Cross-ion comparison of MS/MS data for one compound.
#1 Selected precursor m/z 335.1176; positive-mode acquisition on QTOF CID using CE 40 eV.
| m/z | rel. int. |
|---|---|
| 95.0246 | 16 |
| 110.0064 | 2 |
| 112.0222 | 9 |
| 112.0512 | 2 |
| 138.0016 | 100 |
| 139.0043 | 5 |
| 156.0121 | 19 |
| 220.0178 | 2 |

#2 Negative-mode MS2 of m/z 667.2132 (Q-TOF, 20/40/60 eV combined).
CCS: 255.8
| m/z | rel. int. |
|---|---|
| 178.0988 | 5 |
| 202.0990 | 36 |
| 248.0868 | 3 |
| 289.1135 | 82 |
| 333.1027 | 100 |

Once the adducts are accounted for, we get 334.1103 from 335.1176 as [M+H]+, 334.1102 from 667.2132 as [2M-H]-.
- Identify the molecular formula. C15H18N4O3S
- Product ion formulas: from the [M+H]+ precursor, 156.0121 C6H6NO2S+, 138.0016 C6H4NOS+, 112.0222 C5H6NS+, 95.0246 C4H3N2O+
- 2D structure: C1CCCC1n1nccc1C(=O)NCCc1nc(C(=O)O)cs1
- Molecule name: 2-{2-[(1-cyclopentyl-1H-pyrazol-5-yl)formamido]ethyl}-1,3-thiazole-4-carboxylic acid
